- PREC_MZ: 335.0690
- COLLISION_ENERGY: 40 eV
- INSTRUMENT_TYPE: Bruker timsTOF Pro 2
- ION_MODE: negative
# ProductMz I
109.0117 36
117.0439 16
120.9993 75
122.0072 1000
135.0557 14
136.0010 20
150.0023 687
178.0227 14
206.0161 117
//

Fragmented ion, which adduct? [M-H]-
Annotated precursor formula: C15H15N2O5S-
Fragment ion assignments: 206.0161 C9H6N2O2S-, 150.0023 C7H4NOS-, 122.0072 C6H4NS-, 120.9993 C6H3NS-
Write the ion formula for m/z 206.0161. C9H6N2O2S-
Neutral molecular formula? C15H16N2O5S
What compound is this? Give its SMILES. O=C(O)CN(C(=O)c1ncoc1-c1cccs1)C1CCOCC1
Library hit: 2-[N-(oxan-4-yl)-1-[5-(thiophen-2-yl)-1,3-oxazol-4-yl]formamido]acetic acid
